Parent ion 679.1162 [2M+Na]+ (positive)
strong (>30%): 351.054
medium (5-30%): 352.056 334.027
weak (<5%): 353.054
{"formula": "C15H12N4O3S", "precursor_ion": "C30H24N8NaO6S2+", "instrument": "Bruker timsTOF Pro 2", "collision_energy": "60 eV", "ccs": "228.7"}
